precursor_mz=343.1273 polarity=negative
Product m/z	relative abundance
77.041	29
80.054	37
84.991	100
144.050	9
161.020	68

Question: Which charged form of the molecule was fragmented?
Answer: [M-H]-
Question: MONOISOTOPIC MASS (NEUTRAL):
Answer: 344.1348
Question: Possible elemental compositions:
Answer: C16H19F3N2O3 (-0.6 ppm), C16H22ClF5 (+4.5 ppm), C12H21N6O4P (-4.7 ppm), C13H21ClN6O3 (-5.2 ppm), C13H23ClF2N2O4 (+9.1 ppm); 70 CHNOPSFCl formulas within 10 ppm
Question: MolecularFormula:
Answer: C16H19F3N2O3
Question: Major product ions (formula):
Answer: 84.991 CF3O-
Question: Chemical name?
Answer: 3-[(1S,4R)-4-(hydroxymethyl)cyclopent-2-en-1-yl]-1-[(1S)-1-[4-(trifluoromethoxy)phenyl]ethyl]urea
Question: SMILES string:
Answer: CC(NC(=O)NC1C=CC(CO)C1)c1ccc(OC(F)(F)F)cc1
Question: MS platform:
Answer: Bruker timsTOF Pro 2
Question: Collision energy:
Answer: 40 eV
Question: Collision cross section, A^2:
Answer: 179.5
